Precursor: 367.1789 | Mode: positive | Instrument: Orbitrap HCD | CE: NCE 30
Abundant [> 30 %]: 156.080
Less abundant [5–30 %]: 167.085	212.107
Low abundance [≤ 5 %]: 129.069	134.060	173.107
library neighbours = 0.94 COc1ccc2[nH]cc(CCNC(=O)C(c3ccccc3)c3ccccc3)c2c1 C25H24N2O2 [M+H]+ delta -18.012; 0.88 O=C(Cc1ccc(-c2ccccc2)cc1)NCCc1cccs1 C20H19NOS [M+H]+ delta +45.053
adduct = [M+H]+
candidate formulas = C16H30O7S (+1.1 ppm), C17H32ClO4P (-2.9 ppm), C18H32Cl2O3 (-3.4 ppm), C25H22N2O (-4.3 ppm); 30 CHNOPSFCl formulas within 5 ppm
formula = C25H22N2O
precursor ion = C25H23N2O+
fragments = 212.107 C14H14NO+, 167.085 C13H11+, 156.080 C11H10N+, 134.060 C8H8NO+
smiles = O=C(C(c1ccccc1)c1ccccc1)N1CCc2[nH]c3ccccc3c2C1
name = 2,2-diphenyl-1-(1,3,4,5-tetrahydro-2H-pyrido[4,3-b]indol-2-yl)ethanone
